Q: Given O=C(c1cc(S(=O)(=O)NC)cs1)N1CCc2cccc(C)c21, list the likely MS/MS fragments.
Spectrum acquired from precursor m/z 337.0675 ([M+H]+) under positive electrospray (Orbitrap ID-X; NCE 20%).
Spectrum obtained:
strong (>30%): 203.978 [C6H6NO3S2+] 337.067 [C15H17N2O3S2+]
medium (5-30%): 132.081 [C9H10N+] 242.063 [C14H12NOS+]
weak (<5%): 160.075 [C10H10NO+]
